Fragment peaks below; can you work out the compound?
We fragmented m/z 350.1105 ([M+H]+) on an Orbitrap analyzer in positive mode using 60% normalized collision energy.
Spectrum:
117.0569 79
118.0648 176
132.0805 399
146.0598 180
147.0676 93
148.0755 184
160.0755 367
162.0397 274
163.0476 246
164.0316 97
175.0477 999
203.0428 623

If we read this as [M+H]+, the neutral should be 350.1105 - 1.0073 = 349.1032 Da.
Taking C17H14F3N3O2 from the 47 candidates at 5 ppm (-1.7 ppm error, RDBE 11).
Key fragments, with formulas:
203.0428 C8H6F3N2O+, loss of C9H9NO
175.0477 C7H6F3N2+, loss of C10H9NO2
163.0476 C6H6F3N2+, loss of C11H9NO2
162.0397 C6H5F3N2+, loss of C11H10NO2
160.0755 C10H10NO+, loss of C7H5F3N2O
148.0755 C9H10NO+, loss of C8H5F3N2O
146.0598 C9H8NO+, loss of C8H7F3N2O
132.0805 C9H10N+, loss of C8H5F3N2O2
118.0648 C8H8N+, loss of C9H7F3N2O2
Observed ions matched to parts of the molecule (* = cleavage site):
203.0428 *CC(=O)Nc1ccc(C(F)(F)F)cn1
163.0476 *Nc1ccc(C(F)(F)F)cn1
162.0397 *Nc1ccc(C(F)(F)F)cn1
160.0755 *COc1cccc2c1ccn2C
Taken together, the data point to EiM08-38356 (C17H14F3N3O2; Cn1ccc2c(OCC(=O)Nc3ccc(C(F)(F)F)cn3)cccc21).
